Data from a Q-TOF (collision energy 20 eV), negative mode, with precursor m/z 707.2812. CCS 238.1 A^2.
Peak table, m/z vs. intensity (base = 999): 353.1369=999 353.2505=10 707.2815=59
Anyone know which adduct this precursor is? [2M-H]-. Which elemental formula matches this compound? C17H18N6O3. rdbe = 12.
